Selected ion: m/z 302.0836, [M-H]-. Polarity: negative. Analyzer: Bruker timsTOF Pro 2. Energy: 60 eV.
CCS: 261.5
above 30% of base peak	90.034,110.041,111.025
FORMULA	C16H14FNO4
FRAGMENTS	90.034 C6H4N-
SMILES	O=C(O)CC(=O)NCc1ccccc1Oc1cccc(F)c1
